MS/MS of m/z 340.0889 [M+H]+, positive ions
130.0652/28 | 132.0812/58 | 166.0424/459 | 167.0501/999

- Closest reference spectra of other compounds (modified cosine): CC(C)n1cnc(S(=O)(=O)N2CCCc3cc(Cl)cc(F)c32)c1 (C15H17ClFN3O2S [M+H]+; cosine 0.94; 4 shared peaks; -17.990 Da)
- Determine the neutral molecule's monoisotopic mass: 339.0808
- What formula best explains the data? C15H18ClN3O2S
- SMILES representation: CC(C)n1cnc(S(=O)(=O)N2CCCc3cccc(Cl)c32)c1
- Which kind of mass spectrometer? Bruker timsTOF Pro 2
- Which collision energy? 40 eV
- CCS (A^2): 174.9
